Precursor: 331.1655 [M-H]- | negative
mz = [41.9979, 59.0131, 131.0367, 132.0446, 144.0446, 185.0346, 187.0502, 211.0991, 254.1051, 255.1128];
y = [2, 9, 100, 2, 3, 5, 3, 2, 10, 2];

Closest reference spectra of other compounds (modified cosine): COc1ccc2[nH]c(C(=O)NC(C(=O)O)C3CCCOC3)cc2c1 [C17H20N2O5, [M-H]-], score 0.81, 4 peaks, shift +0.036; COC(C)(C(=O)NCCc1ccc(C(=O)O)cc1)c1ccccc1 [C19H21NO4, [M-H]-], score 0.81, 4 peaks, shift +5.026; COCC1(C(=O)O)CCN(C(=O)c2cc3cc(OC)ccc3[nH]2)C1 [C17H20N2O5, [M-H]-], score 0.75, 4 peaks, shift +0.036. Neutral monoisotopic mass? 332.1736. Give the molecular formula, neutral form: C18H24N2O4. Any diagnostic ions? 41.9979 = cyanate. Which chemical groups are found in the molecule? amide; alcohol; methoxy; benzene ring; indole. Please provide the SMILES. COc1ccc2cc(C(=O)NCC3(OCCO)CCCC3)[nH]c2c1. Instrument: Orbitrap ID-X. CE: 60% (normalized).
